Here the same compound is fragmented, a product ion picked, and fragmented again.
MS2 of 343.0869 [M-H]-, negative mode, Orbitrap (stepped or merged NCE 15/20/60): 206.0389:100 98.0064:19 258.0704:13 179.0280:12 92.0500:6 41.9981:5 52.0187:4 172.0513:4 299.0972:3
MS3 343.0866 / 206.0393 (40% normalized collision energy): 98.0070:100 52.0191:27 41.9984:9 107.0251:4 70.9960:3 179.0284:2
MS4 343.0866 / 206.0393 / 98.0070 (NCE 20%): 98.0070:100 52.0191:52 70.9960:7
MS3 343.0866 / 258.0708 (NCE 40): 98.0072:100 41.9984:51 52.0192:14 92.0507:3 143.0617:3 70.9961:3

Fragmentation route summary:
C16H15N4O3S-, minus C7H7NO2 gives C9H8N3OS-, minus C5H4N2O gives C4H4NS-
C16H15N4O3S-, minus C3H3NO2 gives C13H12N3OS-
1. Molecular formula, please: C16H16N4O3S
2. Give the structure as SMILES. C1(C(=O)NCc2nc(C)cs2)CC(C(=O)O)=NN1c1ccccc1
